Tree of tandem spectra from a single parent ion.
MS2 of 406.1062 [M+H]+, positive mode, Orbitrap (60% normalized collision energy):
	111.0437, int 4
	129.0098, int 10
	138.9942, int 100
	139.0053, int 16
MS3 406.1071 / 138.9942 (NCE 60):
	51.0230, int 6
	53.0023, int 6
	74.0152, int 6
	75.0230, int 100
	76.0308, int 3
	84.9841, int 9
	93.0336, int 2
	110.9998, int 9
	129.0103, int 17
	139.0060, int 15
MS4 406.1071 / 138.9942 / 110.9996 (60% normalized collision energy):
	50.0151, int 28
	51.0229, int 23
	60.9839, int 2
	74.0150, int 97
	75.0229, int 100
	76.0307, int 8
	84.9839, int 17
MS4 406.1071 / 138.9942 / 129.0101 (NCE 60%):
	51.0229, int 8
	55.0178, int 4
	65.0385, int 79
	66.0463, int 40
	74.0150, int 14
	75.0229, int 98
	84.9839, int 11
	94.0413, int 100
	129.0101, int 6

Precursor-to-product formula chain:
C21H17ClN5O2+, minus C14H13N5O gives C7H4ClO+, minus CO gives C6H4Cl+
Neutral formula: C21H16ClN5O2
SMILES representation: COCCn1c(NC(=O)c2ccccc2Cl)c(C#N)c2nc3ccccc3nc21
